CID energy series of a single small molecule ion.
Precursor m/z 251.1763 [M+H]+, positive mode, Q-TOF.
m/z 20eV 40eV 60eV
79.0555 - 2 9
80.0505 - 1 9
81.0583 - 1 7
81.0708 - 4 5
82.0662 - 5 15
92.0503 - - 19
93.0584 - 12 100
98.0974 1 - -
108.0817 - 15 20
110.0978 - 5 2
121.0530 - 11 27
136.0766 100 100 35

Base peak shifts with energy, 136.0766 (C8H10NO+) first, then 93.0584 (C6H7N+) at the top of the ramp.
FRAGMENTS	136.0766 C8H10NO+; 121.0530 C7H7NO+; 108.0817 C7H10N+; 93.0584 C6H7N+; 92.0503 C6H6N+; 82.0662 C5H8N+
FORMULA	C14H22N2O2
SMILES	N(C(=O)c1ccn(C)c1CC)C1CCC(CO)C1
